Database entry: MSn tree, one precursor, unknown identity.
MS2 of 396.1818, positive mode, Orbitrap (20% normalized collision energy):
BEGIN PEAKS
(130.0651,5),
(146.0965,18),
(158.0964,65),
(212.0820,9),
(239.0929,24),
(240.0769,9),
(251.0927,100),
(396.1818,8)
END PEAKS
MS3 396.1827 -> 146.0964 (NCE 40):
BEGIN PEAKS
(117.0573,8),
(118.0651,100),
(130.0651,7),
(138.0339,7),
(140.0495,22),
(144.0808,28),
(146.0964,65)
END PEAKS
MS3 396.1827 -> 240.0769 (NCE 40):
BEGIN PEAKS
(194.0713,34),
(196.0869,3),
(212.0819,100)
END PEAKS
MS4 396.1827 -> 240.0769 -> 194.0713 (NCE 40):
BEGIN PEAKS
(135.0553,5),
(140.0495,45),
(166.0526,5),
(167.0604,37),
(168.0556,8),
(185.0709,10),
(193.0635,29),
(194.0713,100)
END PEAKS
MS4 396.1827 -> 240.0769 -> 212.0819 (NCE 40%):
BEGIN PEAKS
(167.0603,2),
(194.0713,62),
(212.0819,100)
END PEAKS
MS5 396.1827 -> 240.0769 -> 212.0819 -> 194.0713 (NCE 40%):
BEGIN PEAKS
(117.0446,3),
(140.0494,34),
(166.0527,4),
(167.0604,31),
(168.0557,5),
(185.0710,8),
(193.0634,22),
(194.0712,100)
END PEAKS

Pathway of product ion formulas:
C24H22N5O+ -(C14H10N4O)-> C10H12N+
ADDUCT	[M+H]+
FORMULA	C24H21N5O
SMILES	O=C(c1cc(-c2cnc3[nH]ccc3c2)ccn1)N1CC2(CCC2)C1c1cccnc1
